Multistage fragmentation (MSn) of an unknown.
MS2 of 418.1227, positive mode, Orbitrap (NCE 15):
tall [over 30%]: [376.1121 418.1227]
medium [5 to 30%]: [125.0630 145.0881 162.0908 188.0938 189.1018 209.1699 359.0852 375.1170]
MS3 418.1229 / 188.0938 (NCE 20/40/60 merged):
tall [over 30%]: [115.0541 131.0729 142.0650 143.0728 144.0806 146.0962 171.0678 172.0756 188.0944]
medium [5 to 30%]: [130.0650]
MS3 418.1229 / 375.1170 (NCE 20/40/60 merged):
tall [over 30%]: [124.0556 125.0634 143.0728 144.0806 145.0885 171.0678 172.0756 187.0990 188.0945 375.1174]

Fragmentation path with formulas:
C20H21FN3O4S+, minus C9H9FNO3S gives C11H12N2O+
C20H21FN3O4S+, minus CHNO gives C19H20FN2O3S+
1. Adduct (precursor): [M+H]+
2. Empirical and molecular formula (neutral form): C20H20FN3O4S
3. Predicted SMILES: CC(=O)Nc1onc(C)c1-c1ccc(C)c(S(=O)(=O)Nc2ccc(F)cc2C)c1
4. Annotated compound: N-(4-{3-[(4-FLUORO-2-METHYLPHENYL)SULFAMOYL]-4-METHYLPHENYL}-3-METHYL-1,2-OXAZOL-5-YL)ACETAMIDE
